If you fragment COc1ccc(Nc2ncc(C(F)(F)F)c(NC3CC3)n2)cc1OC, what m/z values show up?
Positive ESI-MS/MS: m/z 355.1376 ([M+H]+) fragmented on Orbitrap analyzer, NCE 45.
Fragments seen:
m/z 157.0567, 11; 177.0636, 15; 178.0647, 24; 179.0726, 14 (C8H8FN4+); 203.0538, 11 (C7H6F3N4+); 260.0829, 10 (C13H11FN3O2+); 271.0992, 10; 285.0785, 23 (C14H10FN4O2+); 299.0938, 32 (C15H12FN4O2+); 300.1020, 32 (C15H13FN4O2+); 305.0847, 11 (C14H11F2N4O2+); 315.1254, 100 (C16H16FN4O2+); 325.0911, 13 (C14H12F3N4O2+); 335.1317, 12 (C16H17F2N4O2+); 339.1067, 36 (C15H14F3N4O2+); 355.1379, 20 (C16H18F3N4O2+)
